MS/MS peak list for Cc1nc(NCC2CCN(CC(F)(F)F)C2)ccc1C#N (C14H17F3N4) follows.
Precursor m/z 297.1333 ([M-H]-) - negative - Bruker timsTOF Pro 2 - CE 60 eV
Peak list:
# +++ [30-100%]
91.030, 132.057 [C7H6N3-]
# ++ [5-30%]
68.996 [CF3-], 116.025 [C6H2N3-], 145.077 [C9H9N2-], 172.089 [C10H10N3-]
# + [0-5%]
84.025 [C4H3FN-], 92.051 [C6H6N-], 104.039 [C6H4N2-], 117.045 [C7H5N2-], 130.041 [C7H4N3-], 146.071 [C8H8N3-], 157.077 [C10H9N2-], 184.089 [C11H10N3-]
CCS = 170.0
